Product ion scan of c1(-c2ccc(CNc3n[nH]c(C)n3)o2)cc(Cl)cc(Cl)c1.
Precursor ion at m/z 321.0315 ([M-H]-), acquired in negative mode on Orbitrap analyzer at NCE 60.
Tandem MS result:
m/z:
41.0027 67.0295 82.0403 96.0435 97.0513 107.0357 123.0669 144.9619 147.0667 175.0615
relative abundance:
15 7 6 52 100 27 52 6 16 39
ion:
- [C3H3N2-] [C3H4N3-] [C3H4N4-] [C3H5N4-] - - - [C7H7N4-] [C8H7N4O-]
